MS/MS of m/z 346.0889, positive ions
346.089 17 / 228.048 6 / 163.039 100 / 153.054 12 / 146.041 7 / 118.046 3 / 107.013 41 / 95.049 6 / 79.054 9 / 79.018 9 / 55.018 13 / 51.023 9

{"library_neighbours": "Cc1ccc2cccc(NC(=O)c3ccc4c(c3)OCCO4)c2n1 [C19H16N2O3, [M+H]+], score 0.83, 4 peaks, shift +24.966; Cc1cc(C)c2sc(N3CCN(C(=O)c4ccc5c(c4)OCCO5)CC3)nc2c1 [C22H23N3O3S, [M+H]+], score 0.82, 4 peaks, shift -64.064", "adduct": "[M+H]+", "candidate_formulas": "C9H15F3N5O4P (+0.7 ppm), C15H14F3NO5 (-2.3 ppm), C16H18F3NS2 (-4.8 ppm); 45 CHNOPSFCl formulas within 5 ppm", "formula": "C15H14F3NO5", "fragments": "163.039 C9H7O3+; 107.013 C6H3O2+; 55.018 C3H3O+", "smiles": "O=C(c1ccc2c(c1)OCCO2)N1CCC(C(=O)O)(C(F)(F)F)C1", "instrument": "Orbitrap ID-X, MSn scans merged into one pseudo-MS2", "collision_energy": "merged NCE 20/30/40/60"}
